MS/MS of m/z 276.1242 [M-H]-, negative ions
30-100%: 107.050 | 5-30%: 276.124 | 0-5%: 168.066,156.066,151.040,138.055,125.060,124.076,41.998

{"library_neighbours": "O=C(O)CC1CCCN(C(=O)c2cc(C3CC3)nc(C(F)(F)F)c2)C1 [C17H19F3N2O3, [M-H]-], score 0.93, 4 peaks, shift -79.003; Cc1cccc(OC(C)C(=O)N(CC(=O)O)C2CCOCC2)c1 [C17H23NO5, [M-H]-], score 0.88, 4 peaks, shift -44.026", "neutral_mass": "277.1314", "formula": "C15H19NO4", "precursor_ion": "C15H18NO4-", "fragments": "107.050 C7H7O-", "smiles": "CC1CCC(C(=O)O)CN1C(=O)OCc1ccccc1", "instrument": "Orbitrap ID-X", "collision_energy": "NCE 30"}
